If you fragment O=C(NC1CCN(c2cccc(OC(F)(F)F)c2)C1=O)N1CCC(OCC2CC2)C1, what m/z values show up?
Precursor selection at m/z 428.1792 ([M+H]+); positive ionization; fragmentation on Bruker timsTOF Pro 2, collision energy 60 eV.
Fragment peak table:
30-100%: 190.0479 [C8H7F3NO+],188.0324 [C8H5F3NO+],70.0652 [C4H8N+]
5-30%: 244.0583 [C11H9F3NO2+],216.0637 [C10H9F3NO+],189.0316,161.0219 [C7H4F3O+],158.0607,142.1237 [C8H16NO+],131.0727 [C9H9N+],130.0654 [C9H8N+],124.1121 [C8H14N+],114.0553 [C5H8NO2+],100.0758 [C5H10NO+],96.0811 [C6H10N+],88.0755 [C4H10NO+],86.0236 [C3H4NO2+],83.0727 [C5H9N+],68.0497 [C4H6N+]
CCS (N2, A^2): 208.2
